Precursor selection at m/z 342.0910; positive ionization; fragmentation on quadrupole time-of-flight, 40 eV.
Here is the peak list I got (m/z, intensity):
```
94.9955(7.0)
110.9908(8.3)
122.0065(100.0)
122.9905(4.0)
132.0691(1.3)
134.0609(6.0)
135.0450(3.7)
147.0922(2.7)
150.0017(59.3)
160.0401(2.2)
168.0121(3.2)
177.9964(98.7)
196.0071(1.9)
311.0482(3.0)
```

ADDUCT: [M+H]+
FORMULA: C17H15N3O3S
GROUPS: amide; benzene ring; thiophene
SMILES: CNC(=O)c1ccc(NC(=O)c2ncoc2-c2cccs2)c(C)c1
NAME: N-[2-methyl-4-(methylcarbamoyl)phenyl]-5-(thiophen-2-yl)-1,3-oxazole-4-carboxamide
